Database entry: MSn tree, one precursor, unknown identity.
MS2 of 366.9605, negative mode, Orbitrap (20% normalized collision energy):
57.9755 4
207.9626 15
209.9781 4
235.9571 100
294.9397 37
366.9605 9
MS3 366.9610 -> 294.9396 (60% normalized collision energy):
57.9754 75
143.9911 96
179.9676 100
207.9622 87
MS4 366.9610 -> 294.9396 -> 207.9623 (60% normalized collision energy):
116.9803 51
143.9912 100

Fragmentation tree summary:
C14H8ClN2O4S2- -(C3H4O2)-> C11H4ClN2O2S2-
1. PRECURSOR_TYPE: [M-H]-
2. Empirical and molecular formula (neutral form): C14H9ClN2O4S2
3. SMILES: O=C(O)CCn1c(O)c(C2=c3cc(Cl)ccc3=NC2=O)sc1=S
